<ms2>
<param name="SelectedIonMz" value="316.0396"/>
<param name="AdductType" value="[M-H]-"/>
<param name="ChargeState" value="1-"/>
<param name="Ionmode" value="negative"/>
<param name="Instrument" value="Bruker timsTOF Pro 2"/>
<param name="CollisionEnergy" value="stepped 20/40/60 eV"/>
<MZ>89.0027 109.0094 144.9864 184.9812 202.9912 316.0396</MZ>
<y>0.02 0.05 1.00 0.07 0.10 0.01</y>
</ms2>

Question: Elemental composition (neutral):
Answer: C13H13ClFNO5
Question: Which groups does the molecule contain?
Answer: carboxylic acid, amide, benzene ring, morpholine, aryl fluoride, aryl chloride
Question: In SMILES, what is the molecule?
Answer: c1(F)ccc(OCC(=O)N2CCOCC2C(=O)O)c(Cl)c1
